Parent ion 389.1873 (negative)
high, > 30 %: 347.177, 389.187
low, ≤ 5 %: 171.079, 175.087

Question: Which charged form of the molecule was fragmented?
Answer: [M-H]-
Question: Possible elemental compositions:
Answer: C24H26N2O3 (+0.6 ppm), C12H26F4N8S (+2.2 ppm), C25H24F2N2 (+9.8 ppm); 85 CHNOPSFCl formulas within 10 ppm
Question: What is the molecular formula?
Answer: C24H26N2O3
Question: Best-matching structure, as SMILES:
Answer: CCc1ccc(-c2ccc(C(=O)Nc3ccccc3CN(CC)C(C)=O)o2)cc1
Question: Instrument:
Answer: Bruker timsTOF Pro 2
Question: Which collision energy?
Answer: 20 eV
Question: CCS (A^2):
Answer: 208.0
